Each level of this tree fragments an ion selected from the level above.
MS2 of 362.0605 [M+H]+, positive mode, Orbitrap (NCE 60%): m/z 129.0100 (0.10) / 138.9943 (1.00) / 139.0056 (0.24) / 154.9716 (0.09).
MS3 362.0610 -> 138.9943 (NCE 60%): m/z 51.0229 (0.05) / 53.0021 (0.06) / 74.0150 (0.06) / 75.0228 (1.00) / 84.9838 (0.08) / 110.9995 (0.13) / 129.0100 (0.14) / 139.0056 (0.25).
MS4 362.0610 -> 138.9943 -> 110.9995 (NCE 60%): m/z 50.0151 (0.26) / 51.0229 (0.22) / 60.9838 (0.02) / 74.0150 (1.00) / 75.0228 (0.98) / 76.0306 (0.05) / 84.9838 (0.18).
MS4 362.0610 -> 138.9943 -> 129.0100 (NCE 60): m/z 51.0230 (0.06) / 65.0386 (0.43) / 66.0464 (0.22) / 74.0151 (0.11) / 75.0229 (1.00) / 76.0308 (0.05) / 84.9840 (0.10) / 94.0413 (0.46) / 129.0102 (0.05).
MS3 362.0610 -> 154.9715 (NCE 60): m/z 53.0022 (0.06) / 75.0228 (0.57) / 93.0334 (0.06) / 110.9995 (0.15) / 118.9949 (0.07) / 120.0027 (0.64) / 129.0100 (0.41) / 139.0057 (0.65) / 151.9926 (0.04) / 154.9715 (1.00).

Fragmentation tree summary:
C18H17ClNO3S+ -(C11H13NO2S)-> C7H4ClO+ -(CO)-> C6H4Cl+
Formula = C18H16ClNO3S
Smiles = O=C(Oc1ccccc1C(=S)N1CCOCC1)c1ccc(Cl)cc1
Name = 2-(4-morpholinylcarbothioyl)phenyl 4-chlorobenzoate
